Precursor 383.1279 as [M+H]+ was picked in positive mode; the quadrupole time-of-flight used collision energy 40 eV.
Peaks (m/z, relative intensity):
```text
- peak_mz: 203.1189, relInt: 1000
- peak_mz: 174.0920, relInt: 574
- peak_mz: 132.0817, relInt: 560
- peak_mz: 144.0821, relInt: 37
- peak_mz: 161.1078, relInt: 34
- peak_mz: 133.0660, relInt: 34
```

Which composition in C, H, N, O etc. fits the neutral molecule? C20H19ClN4O2
Please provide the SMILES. CC(=O)Nc1cccc2c1CCN(Cc1nc(-c3ccc(Cl)cc3)no1)C2
